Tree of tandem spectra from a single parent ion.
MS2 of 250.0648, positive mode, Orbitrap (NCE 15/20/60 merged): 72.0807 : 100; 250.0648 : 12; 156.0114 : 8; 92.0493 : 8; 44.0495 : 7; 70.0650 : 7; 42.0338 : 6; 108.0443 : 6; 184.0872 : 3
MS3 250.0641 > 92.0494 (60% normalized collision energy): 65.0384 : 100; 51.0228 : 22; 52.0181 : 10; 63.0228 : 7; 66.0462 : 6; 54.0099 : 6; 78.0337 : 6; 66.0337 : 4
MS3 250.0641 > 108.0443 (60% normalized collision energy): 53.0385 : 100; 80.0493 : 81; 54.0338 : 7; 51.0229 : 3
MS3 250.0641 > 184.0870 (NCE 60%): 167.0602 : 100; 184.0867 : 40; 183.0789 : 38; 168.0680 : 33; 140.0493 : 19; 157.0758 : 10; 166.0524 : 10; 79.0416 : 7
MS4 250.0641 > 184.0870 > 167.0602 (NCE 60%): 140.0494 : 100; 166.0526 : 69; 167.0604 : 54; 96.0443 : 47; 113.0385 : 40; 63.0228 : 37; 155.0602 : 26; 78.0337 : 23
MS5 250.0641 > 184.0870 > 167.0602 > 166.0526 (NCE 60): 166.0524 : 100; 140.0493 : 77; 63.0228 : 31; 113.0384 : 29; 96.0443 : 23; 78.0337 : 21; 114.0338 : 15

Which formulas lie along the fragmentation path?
C11H12N3O2S+ -(C5H6N2O2S)-> C6H6N+
- How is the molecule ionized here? [M+H]+
- Give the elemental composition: C11H11N3O2S
- Structure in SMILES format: Nc1ccc(S(=O)(=O)Nc2ccccn2)cc1
- Compound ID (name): sulfapyridine
